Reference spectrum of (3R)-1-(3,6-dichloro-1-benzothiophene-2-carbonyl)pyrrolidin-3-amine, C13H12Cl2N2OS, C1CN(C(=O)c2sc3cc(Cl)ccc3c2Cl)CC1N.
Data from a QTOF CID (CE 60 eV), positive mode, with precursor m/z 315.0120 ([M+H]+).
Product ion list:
MZ:
156.9614; 165.9646; 200.9333; 228.9281
intensity:
56.0; 82.0; 100.0; 20.1
Collision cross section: 166.0
